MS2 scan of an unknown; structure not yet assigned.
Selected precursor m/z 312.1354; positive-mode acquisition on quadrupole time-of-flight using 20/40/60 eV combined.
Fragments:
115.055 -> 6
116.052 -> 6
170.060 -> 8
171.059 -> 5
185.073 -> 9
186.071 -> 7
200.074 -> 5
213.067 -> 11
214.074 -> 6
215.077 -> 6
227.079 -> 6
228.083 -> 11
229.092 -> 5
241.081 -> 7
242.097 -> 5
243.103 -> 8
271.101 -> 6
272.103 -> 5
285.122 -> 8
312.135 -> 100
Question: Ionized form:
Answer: [M+H]+
Question: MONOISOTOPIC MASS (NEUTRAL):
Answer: 311.1270
Question: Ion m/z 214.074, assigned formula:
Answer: C12H10N2O2+
Question: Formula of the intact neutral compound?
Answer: C17H17N3O3
Question: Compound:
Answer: N-cyclopropyl-6-(2,5-dimethylfuran-3-yl)-3-methyl-[1,2]oxazolo[5,4-b]pyridine-4-carboxamide
Question: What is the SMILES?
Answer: Cc1cc(-c2cc(C(=O)NC3CC3)c3c(C)noc3n2)c(C)o1
